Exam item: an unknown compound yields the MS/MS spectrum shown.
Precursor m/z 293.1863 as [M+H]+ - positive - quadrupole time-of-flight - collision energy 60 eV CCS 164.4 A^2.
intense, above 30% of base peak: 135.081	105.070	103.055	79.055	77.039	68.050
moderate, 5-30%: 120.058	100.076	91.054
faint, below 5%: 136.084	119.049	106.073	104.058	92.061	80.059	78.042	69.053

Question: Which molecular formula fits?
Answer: C16H24N2O3
Question: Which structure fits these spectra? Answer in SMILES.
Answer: COc1ccccc1CCN(C)C(=O)C1CC(OC)CN1
Question: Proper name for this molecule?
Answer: (2S,4S)-4-methoxy-N-[2-(2-methoxyphenyl)ethyl]-N-methylpyrrolidine-2-carboxamide
